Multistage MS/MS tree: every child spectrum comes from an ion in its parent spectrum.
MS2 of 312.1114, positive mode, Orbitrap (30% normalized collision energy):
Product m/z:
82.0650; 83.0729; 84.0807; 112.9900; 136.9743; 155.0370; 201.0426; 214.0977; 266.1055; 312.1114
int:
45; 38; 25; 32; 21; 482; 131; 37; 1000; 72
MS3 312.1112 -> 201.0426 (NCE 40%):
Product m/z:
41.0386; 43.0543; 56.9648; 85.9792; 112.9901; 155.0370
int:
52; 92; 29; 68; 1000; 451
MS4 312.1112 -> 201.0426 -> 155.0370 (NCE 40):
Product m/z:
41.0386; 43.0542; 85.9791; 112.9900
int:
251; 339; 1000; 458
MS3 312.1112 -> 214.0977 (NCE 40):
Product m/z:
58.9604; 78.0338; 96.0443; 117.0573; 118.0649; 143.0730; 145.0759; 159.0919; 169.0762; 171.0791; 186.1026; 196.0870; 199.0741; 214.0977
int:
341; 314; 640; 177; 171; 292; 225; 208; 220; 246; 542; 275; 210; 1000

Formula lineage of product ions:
C14H19ClN3O3+ -(C2H7ClO2)-> C12H12N3O+
1. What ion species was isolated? [M+H]+
2. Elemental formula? C14H18ClN3O3
3. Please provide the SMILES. CC(C)c1ncc(Cl)c(C(=O)N2CCC(C)(C(=O)O)C2)n1
4. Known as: 1-[5-chloro-2-(propan-2-yl)pyrimidine-4-carbonyl]-3-methylpyrrolidine-3-carboxylic acid
